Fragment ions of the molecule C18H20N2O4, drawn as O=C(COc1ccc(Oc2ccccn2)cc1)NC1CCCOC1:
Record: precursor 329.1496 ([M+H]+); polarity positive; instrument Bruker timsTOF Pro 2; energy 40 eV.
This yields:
78.034 195
84.045 107
84.081 55
85.065 103
96.045 58
99.068 215
154.066 47
159.068 108
170.060 336
172.076 248
186.055 219
187.062 167
188.071 180
200.071 999
227.082 203
228.070 145
